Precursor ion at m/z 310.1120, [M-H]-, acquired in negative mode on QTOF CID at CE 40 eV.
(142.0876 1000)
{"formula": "C15H21NO4S", "fragments": "142.0876 C7H12NO2-", "rdbe": "6", "smiles": "Cc1cccc(CS(=O)(=O)NC2CCC(C(=O)O)CC2)c1"}
